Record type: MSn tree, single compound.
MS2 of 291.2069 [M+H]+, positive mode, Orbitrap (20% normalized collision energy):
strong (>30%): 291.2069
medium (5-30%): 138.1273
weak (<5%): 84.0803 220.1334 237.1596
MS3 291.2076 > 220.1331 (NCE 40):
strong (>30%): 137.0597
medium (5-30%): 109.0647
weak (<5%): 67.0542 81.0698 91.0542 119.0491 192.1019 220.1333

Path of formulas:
C17H27N2O2+ -(C4H9N)-> C13H18NO2+
Formula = C17H26N2O2
Smiles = c1cc(C(C)C)c(C(=O)NC2CCN(CC3CC3)CC2)o1
